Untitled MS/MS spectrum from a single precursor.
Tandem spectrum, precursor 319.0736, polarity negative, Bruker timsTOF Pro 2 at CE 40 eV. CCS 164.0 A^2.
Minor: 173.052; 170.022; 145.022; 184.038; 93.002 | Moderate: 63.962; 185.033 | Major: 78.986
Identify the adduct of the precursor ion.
[M-H]-
neutral_monoisotopic_mass:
320.0806
Proposed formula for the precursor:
C13H14F3N2O2S-
Product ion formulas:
185.033 C8H4F3N2-, 78.986 CH3O2S-, 63.962 O2S-
m/z 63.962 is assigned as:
O2S-
Neutral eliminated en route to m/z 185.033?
C5H10O2S
Formula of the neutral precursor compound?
C13H15F3N2O2S
rdbe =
6
Key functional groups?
aniline nitrogen, nitrile, benzene ring, trifluoromethyl
What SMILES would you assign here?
FC(F)(F)c1ccc(NC(C)CCS(C)(=O)=O)cc1C#N
